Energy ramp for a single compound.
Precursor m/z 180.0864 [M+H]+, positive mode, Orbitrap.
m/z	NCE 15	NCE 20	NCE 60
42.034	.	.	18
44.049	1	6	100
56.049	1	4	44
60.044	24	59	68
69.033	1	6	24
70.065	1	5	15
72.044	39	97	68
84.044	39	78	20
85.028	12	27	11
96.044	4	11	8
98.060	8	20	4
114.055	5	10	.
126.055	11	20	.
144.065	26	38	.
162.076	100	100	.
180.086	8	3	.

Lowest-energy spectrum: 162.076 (C6H12NO4+) on top. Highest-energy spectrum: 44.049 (C2H6N+) on top.
1. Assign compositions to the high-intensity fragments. 162.076 C6H12NO4+; 144.065 C6H10NO3+; 126.055 C6H8NO2+; 114.055 C5H8NO2+; 98.060 C5H8NO+; 96.044 C5H6NO+; 85.028 C4H5O2+; 84.044 C4H6NO+
2. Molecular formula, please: C6H13NO5
3. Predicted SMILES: NC(C(O)C=O)C(O)C(O)CO
4. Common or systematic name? Kanosamine
